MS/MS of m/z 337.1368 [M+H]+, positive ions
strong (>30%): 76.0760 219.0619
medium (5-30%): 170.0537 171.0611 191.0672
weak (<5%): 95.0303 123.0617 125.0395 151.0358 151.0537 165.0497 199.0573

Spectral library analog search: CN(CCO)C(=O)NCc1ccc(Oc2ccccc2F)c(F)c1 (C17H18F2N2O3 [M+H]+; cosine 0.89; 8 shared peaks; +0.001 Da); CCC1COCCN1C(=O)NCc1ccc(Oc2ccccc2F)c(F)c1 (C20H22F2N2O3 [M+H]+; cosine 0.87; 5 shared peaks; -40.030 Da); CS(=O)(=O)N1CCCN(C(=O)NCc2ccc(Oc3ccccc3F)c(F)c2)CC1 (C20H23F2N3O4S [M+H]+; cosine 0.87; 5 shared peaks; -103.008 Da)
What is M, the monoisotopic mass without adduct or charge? 336.1285
Which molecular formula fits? C17H18F2N2O3
Which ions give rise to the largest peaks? 219.0619 C13H9F2O+; 191.0672 C12H9F2+; 76.0760 C3H10NO+
The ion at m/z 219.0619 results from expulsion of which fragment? C4H10N2O2
2D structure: c1(Oc2ccc(CNC(=O)NC(C)CO)cc2F)ccccc1F
Instrument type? Bruker timsTOF Pro 2
CE: 40 eV
CCS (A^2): 175.0
